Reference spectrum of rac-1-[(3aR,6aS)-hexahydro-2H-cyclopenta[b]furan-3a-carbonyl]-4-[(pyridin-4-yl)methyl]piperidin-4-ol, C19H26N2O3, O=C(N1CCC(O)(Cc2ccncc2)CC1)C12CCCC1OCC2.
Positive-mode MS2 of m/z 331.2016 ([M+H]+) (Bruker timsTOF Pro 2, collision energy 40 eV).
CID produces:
94.0655:100[C6H8N+] 111.0812:17[C7H11O+] 158.0973:9[C11H12N+] 83.0861:9[C6H11+] 146.0970:8[C10H12N+] 175.1238:8[C11H15N2+] 139.0760:6[C8H11O2+] 93.0579:5[C6H7N+]
Collision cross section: 190.2
